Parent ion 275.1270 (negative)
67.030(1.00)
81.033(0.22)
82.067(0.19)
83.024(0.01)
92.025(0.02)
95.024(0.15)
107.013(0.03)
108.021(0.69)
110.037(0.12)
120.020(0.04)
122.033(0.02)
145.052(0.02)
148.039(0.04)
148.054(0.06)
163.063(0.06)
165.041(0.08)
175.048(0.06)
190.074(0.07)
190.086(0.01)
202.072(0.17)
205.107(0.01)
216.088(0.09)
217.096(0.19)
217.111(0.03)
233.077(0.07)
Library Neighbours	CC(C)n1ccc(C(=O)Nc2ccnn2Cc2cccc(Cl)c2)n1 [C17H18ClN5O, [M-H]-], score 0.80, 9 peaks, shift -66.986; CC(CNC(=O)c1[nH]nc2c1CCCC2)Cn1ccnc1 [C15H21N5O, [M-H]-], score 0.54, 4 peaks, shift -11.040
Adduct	[M-H]-
Neutral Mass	276.1335
Formula	C12H16N6O2
Smiles	C(C(N)=O)n1cc(NC(=O)c2ccnn2C(C)C)cn1
Name	N-[1-(carbamoylmethyl)-1H-pyrazol-4-yl]-1-(propan-2-yl)-1H-pyrazole-5-carboxamide
Instrument	Bruker timsTOF Pro 2
Collision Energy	40 eV
Ccs	169.0
